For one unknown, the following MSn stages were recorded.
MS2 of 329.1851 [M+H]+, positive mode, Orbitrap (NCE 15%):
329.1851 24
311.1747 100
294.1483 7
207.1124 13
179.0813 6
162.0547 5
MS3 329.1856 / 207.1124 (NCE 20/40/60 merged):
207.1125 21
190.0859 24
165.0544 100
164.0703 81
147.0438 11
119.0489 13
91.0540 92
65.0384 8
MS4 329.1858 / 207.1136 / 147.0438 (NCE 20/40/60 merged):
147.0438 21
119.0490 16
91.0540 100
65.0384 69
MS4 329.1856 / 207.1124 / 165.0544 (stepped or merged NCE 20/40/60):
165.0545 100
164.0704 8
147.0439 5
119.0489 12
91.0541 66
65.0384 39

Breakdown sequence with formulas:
C19H25N2O3+, minus C8H10O gives C11H15N2O2+, minus C2H8N2 gives C9H7O2+
1. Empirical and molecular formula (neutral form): C19H24N2O3
2. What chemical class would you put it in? Benzenoids > Benzene and substituted derivatives > Benzoic acids and derivatives
3. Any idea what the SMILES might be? CC(CCc1ccccc1)NCC(O)c1ccc(O)c(C(N)=O)c1
4. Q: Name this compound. labetalol
